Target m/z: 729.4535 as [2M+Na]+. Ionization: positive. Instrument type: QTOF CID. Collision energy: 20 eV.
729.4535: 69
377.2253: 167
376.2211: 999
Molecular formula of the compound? C18H31N3O4. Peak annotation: 376.2211 C18H31N3NaO4+.
